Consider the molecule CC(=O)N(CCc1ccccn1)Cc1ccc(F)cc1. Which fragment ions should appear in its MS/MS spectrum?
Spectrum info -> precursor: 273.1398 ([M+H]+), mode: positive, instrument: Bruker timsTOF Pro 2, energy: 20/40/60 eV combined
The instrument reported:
abundant at m/z 106.0654 [C7H8N+]; 109.0450 [C7H6F+].
less abundant at m/z 83.0293; 273.1404 [C16H18FN2O+].
low abundance at m/z 78.0339 [C5H4N+]; 94.0653 [C6H8N+]; 214.1031 [C14H13FN+]; 231.1299 [C14H16FN2+].
